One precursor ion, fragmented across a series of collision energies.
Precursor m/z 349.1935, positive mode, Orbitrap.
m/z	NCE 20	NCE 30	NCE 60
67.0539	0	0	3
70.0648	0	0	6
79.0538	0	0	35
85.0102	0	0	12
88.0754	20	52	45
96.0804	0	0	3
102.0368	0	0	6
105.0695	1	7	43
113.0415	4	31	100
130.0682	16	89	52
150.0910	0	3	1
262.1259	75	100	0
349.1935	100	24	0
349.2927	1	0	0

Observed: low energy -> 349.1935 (C19H29N2O2S+) base peak; high energy -> 113.0415 (C6H9S+) base peak.
Q: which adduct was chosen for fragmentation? [M+H]+. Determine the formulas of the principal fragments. 262.1259 C15H20NOS+, 130.0682 C6H12NS+, 113.0415 C6H9S+, 105.0695 C8H9+, 88.0754 C4H10NO+, 85.0102 C4H5S+, 79.0538 C6H7+. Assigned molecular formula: C19H28N2O2S. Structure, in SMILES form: Cc1cccc(CC(=O)NCC2(N3CCOCC3)CCSCC2)c1.
